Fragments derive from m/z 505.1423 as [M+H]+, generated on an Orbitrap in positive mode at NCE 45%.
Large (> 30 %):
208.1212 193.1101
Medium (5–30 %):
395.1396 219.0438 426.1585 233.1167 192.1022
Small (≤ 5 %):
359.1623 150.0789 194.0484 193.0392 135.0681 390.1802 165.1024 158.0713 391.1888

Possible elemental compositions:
C19H34ClO9PS (+0.1 ppm), C22H25ClN6O4S (+0.7 ppm), C24H26Cl2F4N2O (-1.6 ppm); 258 CHNOPSFCl formulas within 5 ppm
Anyone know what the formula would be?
C22H25ClN6O4S
What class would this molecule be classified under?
Morpholines
Annotated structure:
COc1cc(N2CCOCC2)ccc1Nc1ncc(Cl)c(Nc2ccccc2NS(C)(=O)=O)n1
